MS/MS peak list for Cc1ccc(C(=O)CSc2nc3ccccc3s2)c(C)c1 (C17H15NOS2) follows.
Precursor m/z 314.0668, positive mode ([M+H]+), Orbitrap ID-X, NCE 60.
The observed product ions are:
INTERMEDIATE (5-30%): 44.979 [CHS+]; 55.018; 79.054; 93.069 [C7H9+]; 103.054 [C8H7+]; 104.062 [C8H8+]; 129.070 [C10H9+]; 132.057 [C9H8O+] | DOMINANT (30-100%): 91.054 [C7H7+]; 105.069 [C8H9+]; 117.070 [C9H9+]; 119.085 [C9H11+]; 133.064 [C9H9O+]; 136.021 [C7H6NS+]; 147.080 [C10H11O+]; 179.994 [C8H6NS2+]
